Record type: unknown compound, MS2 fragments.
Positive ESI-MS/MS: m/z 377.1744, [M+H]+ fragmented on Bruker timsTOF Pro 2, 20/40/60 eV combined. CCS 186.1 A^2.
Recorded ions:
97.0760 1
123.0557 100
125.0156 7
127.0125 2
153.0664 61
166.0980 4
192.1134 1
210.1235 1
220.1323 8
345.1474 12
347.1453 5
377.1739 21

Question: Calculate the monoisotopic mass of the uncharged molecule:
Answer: 376.1666
Question: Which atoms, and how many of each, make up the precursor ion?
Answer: C19H26ClN4O2+
Question: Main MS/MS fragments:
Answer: 345.1474 C18H22ClN4O+, 166.0980 C8H12N3O+, 153.0664 C7H9N2O2+, 125.0156 C7H6Cl+, 123.0557 C6H7N2O+
Question: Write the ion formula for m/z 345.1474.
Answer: C18H22ClN4O+
Question: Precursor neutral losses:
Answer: CH4O (methanol) to 345.1474
Question: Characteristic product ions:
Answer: 125.0156 = chlorobenzyl
Question: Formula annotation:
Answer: C19H25ClN4O2
Question: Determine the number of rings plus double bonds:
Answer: 9
Question: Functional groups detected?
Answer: amide, methoxy, tertiary amine, benzene ring, pyrazole, aryl chloride
Question: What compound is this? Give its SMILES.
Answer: COCc1nn(C)cc1C(=O)N1CCCN(Cc2ccc(Cl)cc2)CC1
